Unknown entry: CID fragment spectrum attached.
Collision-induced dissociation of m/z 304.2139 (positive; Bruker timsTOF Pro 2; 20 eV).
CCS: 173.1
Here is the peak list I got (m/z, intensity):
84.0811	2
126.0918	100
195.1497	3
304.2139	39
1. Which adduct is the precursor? [M+H]+
2. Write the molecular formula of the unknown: C16H25N5O
3. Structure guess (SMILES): CC(=O)N(CC1CCCN1Cc1nc(C2CC2)n[nH]1)C1CC1
